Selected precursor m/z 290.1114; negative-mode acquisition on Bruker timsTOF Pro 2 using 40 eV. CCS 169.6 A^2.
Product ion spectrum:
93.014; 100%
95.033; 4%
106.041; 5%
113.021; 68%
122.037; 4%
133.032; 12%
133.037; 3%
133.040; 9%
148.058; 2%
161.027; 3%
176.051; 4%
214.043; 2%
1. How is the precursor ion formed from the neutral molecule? [M-H]-
2. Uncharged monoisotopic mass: 291.1183
3. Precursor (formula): C15H14F2N3O-
4. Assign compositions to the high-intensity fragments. 133.040 C7H5N2O-; 122.037 C5H4N3O-; 113.021 C6H3F2-; 106.041 C5H4N3-; 93.014 C6H2F-
5. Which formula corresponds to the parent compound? C15H15F2N3O
6. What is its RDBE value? 9
7. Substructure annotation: amide, benzene ring, pyrazole, aryl fluoride
8. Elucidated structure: Cn1cc(C(=O)NC(c2cc(F)ccc2F)C2CC2)cn1
